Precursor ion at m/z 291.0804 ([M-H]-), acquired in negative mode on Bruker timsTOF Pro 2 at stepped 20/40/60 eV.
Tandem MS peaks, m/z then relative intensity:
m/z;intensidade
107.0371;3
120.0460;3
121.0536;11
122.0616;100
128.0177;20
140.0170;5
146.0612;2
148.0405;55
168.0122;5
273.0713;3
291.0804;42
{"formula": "C14H16N2O3S", "smiles": "c1(NC(=O)Cn2c(C)c(C)sc2=O)c(C)cccc1O"}
